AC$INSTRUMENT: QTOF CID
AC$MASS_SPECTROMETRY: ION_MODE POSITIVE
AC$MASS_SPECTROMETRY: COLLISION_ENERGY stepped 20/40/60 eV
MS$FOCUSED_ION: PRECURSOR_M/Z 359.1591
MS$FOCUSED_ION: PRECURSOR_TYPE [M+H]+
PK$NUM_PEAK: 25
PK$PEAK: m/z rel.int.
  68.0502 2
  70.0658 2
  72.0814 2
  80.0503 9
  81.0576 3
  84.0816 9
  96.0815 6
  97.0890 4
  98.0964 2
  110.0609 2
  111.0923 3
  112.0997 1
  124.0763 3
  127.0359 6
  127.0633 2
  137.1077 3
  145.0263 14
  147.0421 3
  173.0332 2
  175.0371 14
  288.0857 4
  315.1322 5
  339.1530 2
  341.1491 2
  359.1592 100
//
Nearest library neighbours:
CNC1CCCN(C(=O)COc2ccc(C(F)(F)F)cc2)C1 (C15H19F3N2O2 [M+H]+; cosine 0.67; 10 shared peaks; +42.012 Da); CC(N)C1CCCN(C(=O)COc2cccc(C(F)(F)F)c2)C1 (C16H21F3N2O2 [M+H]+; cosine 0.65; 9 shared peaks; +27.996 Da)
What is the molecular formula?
C17H21F3N2O3
MS2 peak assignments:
175.0371 C8H6F3O+, 145.0263 C7H4F3+, 84.0816 C5H10N+
Annotated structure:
FC(F)(F)c1cccc(OCC(=O)N2CC(O)C(N3CCCC3)C2)c1
Compound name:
1-{4'-hydroxy-[1,3'-bipyrrolidin]-1'-yl}-2-[3-(trifluoromethyl)phenoxy]ethan-1-one
